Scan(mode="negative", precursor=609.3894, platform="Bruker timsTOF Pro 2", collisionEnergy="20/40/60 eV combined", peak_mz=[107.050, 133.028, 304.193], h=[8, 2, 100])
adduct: [2M-H]-
formula: C18H27NO3
fragments: 304.193 C18H26NO3-, 107.050 C7H7O-
smiles: CC(C)(C)C1OCCCC1CNC(=O)Cc1ccccc1O
